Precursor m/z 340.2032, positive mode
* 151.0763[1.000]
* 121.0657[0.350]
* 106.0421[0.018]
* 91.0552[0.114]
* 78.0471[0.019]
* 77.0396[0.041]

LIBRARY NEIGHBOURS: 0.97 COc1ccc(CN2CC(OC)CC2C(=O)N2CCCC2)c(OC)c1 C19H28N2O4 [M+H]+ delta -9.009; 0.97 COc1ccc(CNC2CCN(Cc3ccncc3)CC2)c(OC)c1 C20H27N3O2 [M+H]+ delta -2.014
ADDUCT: [M+H]+
NEUTRAL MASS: 339.1947
CANDIDATE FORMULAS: C17H26FN3O3 (+0.3 ppm), C20H25N3O2 (+3.7 ppm), C13H22FN9O (+8.2 ppm); 27 CHNOPSFCl formulas within 10 ppm
FORMULA: C20H25N3O2
FRAGMENTS: 151.0763 C9H11O2+, 121.0657 C8H9O+, 91.0552 C7H7+
SMILES: COc1ccc(CNC(c2nc3ccccc3[nH]2)C(C)C)c(OC)c1
INSTRUMENT: Bruker timsTOF Pro 2
COLLISION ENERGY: stepped 20/40/60 eV
CCS: 180.8
